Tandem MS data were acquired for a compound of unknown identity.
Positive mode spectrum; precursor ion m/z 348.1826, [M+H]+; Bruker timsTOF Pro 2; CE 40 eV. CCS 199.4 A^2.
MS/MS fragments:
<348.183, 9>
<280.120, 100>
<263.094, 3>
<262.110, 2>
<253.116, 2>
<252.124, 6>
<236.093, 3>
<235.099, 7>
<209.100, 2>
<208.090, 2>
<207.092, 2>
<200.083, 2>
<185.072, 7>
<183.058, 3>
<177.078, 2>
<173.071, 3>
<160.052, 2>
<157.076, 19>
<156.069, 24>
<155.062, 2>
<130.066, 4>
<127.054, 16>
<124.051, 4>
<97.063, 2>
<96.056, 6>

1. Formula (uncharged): C20H21N5O
2. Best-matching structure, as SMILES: Cc1c(NC(=O)c2cnnc(-c3ccccc3)c2)cnn1C1CCCC1
